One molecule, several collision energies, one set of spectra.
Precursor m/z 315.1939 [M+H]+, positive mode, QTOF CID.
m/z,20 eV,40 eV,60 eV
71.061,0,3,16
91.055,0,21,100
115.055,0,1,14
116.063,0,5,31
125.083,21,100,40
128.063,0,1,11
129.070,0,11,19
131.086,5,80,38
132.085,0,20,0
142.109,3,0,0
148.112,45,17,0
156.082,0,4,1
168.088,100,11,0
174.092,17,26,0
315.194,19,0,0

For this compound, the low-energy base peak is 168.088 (C6H10N5O+) and the high-energy base peak is 91.055 (C7H7+).
- Neutral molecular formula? C16H22N6O
- Resolved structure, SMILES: CC1c2ccccc2CCN1C(=O)NCc1nnc(N(C)C)[nH]1
